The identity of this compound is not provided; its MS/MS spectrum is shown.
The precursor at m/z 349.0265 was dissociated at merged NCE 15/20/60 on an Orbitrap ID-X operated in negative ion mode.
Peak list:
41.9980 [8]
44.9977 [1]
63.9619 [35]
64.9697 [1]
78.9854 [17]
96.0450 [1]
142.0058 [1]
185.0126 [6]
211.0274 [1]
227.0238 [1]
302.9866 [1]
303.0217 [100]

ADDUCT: [M+HCOO]-
NEUTRAL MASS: 304.0285
FRAGMENTS: 303.0217 C11H12ClN2O4S-, 78.9854 CH3O2S-, 63.9619 O2S-
NEUTRAL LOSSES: CH2O2 (formic acid from the adduct) to 303.0217
DIAGNOSTIC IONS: 41.9980 = cyanate
FORMULA: C11H13ClN2O4S
GROUPS: amide, methoxy, pyridine, aryl chloride
SMILES: O=S1(=O)CCC(NC(=O)c2cnc(OC)c(Cl)c2)C1
